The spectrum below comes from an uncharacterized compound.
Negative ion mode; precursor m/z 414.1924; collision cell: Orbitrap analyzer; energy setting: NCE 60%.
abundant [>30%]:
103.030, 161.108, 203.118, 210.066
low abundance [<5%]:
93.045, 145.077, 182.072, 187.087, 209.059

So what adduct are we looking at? [M-H]-. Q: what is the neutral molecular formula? C24H25N5O2. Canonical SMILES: CC(=O)N1CC(C)(C)c2ccc(NC(=O)c3cccnc3NCc3ccncc3)cc21.
